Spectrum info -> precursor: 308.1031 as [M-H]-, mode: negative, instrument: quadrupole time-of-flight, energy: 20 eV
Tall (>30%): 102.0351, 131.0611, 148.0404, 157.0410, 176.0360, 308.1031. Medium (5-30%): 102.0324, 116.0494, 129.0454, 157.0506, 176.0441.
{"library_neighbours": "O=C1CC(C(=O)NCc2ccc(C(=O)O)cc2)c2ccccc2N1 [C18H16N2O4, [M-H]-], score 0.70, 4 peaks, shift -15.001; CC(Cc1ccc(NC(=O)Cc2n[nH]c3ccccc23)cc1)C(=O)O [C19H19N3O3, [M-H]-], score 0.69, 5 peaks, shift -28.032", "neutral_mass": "309.1113", "formula": "C17H15N3O3", "precursor_ion": "C17H14N3O3-", "fragments": "176.0360 C9H6NO3-, 157.0410 C9H5N2O-, 148.0404 C8H6NO2-, 131.0611 C8H7N2-, 102.0351 C7H4N-", "groups": "nitrile; urea; benzene ring", "smiles": "N#Cc1cccc(CNC(=O)NCc2ccc3c(c2)OCO3)c1"}
